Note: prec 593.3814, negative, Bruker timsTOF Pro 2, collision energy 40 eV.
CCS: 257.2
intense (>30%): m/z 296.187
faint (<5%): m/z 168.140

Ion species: [2M-H]-. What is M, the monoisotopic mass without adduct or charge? 297.1940. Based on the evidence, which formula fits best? C16H27NO4. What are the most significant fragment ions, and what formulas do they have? 296.187 C16H26NO4-. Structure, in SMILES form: CC1(C)CCC(CC(=O)N2CCC(O)(C(=O)O)CC2)CC1.
